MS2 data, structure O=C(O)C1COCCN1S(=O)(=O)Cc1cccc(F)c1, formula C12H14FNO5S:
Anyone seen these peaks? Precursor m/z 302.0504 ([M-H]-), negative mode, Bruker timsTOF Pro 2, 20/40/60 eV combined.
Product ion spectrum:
strong (>30%): 109.046 [C7H6F-] 130.051 [C5H8NO3-] 173.008 [C7H6FO2S-] 258.061 [C11H13FNO3S-] 302.051 [C12H13FNO5S-]
medium (5-30%): 108.039 [C7H5F-] 171.999 [C7H5FO2S-] 214.035 [C9H9FNO2S-]
CCS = 162.1
